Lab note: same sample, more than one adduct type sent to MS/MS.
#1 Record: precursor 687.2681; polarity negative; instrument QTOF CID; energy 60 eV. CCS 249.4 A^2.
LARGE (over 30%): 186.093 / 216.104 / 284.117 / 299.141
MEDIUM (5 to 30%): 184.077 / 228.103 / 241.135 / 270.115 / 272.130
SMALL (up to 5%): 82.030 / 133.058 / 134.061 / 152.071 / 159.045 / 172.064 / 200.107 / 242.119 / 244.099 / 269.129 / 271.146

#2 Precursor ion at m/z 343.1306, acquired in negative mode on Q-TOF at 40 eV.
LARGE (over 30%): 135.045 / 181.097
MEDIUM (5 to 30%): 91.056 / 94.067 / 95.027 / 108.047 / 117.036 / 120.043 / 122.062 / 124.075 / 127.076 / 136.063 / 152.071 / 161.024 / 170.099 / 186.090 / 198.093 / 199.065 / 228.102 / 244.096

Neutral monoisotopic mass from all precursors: 344.1377 from 687.2681 as [2M-H]-, 344.1379 from 343.1306 as [M-H]-.
Formula	C18H20N2O5
Fragments	from the [M-H]- precursor, 199.065 C12H9NO2-, 161.024 C9H5O3-, 135.045 C8H7O2-, 122.062 C7H8NO-, 94.067 C6H8N-
Smiles	Cc1cc(C2(NC(=O)c3cccc(CC(=O)O)c3)CCOCC2)on1
